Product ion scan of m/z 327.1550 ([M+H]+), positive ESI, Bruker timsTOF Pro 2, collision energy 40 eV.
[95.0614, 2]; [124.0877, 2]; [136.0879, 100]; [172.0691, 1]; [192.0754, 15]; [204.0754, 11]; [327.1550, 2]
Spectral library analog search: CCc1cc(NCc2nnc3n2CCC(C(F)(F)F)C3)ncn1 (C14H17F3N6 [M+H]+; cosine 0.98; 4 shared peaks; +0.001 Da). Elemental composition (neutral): C14H17F3N6. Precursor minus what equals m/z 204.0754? C6H9N3. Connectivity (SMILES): Cc1cc(NCc2nnc3n2CCC(C(F)(F)F)C3)nc(C)n1.
